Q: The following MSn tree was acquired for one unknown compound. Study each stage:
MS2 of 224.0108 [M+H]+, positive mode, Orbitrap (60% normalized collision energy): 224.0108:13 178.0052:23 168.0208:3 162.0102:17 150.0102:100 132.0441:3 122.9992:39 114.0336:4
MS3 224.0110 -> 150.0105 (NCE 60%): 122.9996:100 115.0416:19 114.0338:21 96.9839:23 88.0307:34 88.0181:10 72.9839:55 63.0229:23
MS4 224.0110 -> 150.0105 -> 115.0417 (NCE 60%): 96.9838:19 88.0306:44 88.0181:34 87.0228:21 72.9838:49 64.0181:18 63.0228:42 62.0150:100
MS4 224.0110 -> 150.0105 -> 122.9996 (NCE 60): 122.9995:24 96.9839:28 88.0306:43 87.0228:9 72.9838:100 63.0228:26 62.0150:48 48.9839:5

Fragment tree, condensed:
C10H7ClNO3+ -(C2H2O3)-> C8H5ClN+ -(Cl)-> C8H5N+
C10H7ClNO3+ -(C2H2O3)-> C8H5ClN+ -(CHN)-> C7H4Cl+
- Predicted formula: C10H6ClNO3
- Any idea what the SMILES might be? O=C(O)c1c[nH]c2ccc(Cl)cc2c1=O
